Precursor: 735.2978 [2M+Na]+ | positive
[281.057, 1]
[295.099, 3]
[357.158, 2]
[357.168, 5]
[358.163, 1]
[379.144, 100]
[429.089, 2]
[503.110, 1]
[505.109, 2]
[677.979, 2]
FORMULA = C20H21FN2O3
GROUPS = carboxylic acid, lactam, tertiary amine, benzene ring, aryl fluoride
SMILES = CCN(Cc1ccc(C(=O)O)cc1F)C1CCN(c2ccccc2)C1=O
INSTRUMENT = Bruker timsTOF Pro 2
COLLISION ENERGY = 20 eV
CCS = 252.5
